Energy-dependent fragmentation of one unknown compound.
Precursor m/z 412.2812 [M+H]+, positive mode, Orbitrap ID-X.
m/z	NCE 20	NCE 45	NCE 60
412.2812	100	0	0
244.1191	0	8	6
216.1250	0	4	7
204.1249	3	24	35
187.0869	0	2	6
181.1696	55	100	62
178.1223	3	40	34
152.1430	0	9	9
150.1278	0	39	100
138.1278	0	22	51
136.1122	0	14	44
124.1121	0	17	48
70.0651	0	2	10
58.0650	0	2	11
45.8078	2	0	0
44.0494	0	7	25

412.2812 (C22H34N7O+) rules the low-energy spectrum, and 150.1278 (C10H16N+) rules the high-energy one.
{"formula": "C22H33N7O", "smiles": "Cc1cc(C)nc(-n2nc(C)cc2NC(=O)CN2CCCC3(CCN(C)CC3)C2)n1"}
